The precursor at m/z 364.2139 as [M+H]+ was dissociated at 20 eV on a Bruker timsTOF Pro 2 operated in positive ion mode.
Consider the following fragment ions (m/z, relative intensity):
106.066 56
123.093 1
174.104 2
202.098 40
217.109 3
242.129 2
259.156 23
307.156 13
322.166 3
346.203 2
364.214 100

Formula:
C21H25N5O
Write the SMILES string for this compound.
Cc1cc(C(=O)N(C2CC2)C(C)c2ccccn2)c2cnn(C(C)C)c2n1
